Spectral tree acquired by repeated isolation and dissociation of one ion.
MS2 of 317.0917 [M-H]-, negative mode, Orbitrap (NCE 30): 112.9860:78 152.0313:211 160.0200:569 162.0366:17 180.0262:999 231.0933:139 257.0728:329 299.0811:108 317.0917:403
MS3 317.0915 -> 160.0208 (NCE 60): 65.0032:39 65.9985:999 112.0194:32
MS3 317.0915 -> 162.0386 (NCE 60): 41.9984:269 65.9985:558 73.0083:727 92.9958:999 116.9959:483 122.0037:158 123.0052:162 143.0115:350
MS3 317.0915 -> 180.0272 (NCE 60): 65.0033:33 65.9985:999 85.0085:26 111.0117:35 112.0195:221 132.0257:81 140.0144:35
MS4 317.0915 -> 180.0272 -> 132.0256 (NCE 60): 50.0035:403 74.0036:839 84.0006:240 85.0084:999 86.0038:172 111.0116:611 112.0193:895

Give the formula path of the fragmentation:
C14H13F4N2O2- -(C5H10F3NO)-> C9H3FNO-
C14H13F4N2O2- -(C5H9F2NO)-> C9H4F2NO- -(CHFO)-> C8H3FN-
Q: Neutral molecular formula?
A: C14H14F4N2O2
Q: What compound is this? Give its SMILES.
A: O=C1CCCC(C(=O)NCc2ccc(F)cc2C(F)(F)F)N1
